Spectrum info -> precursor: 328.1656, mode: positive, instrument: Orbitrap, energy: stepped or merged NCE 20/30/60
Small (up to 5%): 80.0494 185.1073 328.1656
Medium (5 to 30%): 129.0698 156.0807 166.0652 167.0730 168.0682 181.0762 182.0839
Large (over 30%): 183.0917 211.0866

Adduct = [M+H]+
Formula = C18H21N3O3
Rdbe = 10
Groups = amide; benzene ring; pyrazole
Smiles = O=C(NCC1COCCO1)c1cnn(-c2ccccc2)c1C1CC1
